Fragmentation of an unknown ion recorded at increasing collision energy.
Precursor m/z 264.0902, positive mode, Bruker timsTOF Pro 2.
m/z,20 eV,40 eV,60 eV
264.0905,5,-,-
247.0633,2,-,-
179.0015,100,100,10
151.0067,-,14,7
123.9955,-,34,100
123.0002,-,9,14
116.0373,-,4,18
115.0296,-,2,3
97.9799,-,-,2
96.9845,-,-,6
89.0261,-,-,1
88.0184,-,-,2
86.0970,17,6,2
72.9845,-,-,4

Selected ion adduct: [M+H]+. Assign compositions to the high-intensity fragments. 179.0015 C8H4ClN2O+; 151.0067 C7H4ClN2+; 116.0373 C7H4N2+; 86.0970 C5H12N+. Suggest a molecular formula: C13H14ClN3O. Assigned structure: Clc1ccc2[nH]nc(C(=O)NC3(CC)CC3)c2c1. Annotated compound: 5-chloro-N-(1-ethylcyclopropyl)-1H-indazole-3-carboxamide.
